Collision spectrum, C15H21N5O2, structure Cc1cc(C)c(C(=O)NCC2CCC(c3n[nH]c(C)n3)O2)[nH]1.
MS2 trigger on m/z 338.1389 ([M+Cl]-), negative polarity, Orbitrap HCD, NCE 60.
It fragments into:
+++ (> 30 %):
122.0718 94.0657
++ (5–30 %):
181.1088 82.0406 41.9981 108.0563 136.0874
+ (≤ 5 %):
163.0985 41.0141 110.0353 84.0086 137.0716 121.0643 96.0562
